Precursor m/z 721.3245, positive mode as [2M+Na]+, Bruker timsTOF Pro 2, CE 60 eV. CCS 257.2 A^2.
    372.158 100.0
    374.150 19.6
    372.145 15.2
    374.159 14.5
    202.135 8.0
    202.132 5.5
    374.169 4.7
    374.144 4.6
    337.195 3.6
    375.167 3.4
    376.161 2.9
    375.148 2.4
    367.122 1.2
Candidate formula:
C17H24ClN5O
Rings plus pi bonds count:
8
Structure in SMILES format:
n1(CC(=O)N2CCCCC2Cn2cc(C)cn2)nc(C)c(Cl)c1C
Chemical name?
2-(4-chloro-3,5-dimethyl-1H-pyrazol-1-yl)-1-{2-[(4-methyl-1H-pyrazol-1-yl)methyl]piperidin-1-yl}ethan-1-one
